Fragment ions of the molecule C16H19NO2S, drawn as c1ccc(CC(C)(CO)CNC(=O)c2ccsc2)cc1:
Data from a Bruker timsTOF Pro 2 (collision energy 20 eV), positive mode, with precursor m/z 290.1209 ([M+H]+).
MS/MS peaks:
m=110.9905 i=100 C5H3OS+
m=145.1016 i=78 C11H13+
m=290.1213 i=52 C16H20NO2S+
m=272.1111 i=48 C16H18NOS+
m=128.0170 i=16 C5H6NOS+
m=140.0173 i=13 C6H6NOS+
m=162.1285 i=10 C11H16N+
m=91.0549 i=4 C7H7+
m=117.0704 i=2 C9H9+
